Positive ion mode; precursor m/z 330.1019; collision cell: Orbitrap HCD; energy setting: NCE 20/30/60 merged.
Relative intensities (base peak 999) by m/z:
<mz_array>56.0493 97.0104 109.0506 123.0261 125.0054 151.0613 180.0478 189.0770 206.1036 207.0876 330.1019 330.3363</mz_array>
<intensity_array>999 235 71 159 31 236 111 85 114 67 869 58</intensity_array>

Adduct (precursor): [M+H]+. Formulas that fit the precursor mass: C15H15N5O2S (-0.1 ppm), C16H21Cl2NO2 (-0.9 ppm), C10H19NO11 (-3.6 ppm); 29 CHNOPSFCl formulas within 5 ppm. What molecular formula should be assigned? C15H15N5O2S. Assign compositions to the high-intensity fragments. 151.0613 C6H7N4O+; 97.0104 C5H5S+; 56.0493 C3H6N+. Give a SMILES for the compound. n1cnc2nc(C)cc(OC3CN(C(=O)Cc4ccsc4)C3)n12.
